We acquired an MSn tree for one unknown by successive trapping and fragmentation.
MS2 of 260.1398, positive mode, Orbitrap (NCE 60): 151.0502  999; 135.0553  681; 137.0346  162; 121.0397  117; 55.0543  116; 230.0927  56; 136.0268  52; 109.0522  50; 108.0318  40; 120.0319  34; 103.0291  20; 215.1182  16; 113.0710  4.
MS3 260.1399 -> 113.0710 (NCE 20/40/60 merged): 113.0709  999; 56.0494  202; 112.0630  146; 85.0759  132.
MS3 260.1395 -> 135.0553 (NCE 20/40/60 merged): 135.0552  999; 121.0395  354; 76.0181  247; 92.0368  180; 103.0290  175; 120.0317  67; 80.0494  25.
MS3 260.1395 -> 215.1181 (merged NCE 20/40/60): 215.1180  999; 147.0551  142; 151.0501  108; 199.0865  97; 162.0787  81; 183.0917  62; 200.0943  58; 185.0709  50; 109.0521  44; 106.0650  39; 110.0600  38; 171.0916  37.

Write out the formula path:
C14H18N3O2+ -(C9H9NO)-> C5H9N2O+
C14H18N3O2+ -(C7H11NO)-> C7H7N2O+
C14H18N3O2+ -(CH3NO)-> C13H15N2O+
Question: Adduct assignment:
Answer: [M+H]+
Question: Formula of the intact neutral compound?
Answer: C14H17N3O2
Question: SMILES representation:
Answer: c1cc(-c2noc(C(C)(C)C3CC3)n2)cc(OC)n1
Question: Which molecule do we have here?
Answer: 4-[5-(2-cyclopropylpropan-2-yl)-1,2,4-oxadiazol-3-yl]-2-methoxypyridine
